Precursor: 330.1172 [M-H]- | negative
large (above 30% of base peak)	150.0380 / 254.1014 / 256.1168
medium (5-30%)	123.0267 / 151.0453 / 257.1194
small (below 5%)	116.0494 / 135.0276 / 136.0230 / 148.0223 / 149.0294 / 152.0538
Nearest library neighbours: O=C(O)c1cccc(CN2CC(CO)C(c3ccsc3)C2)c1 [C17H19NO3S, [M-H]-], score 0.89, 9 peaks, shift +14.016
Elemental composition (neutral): C18H21NO3S
SMILES: Cc1ccccc1C(C(=O)O)N1CC(CO)C(c2ccsc2)C1
MS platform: Bruker timsTOF Pro 2
CE: 40 eV
Collision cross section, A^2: 179.8
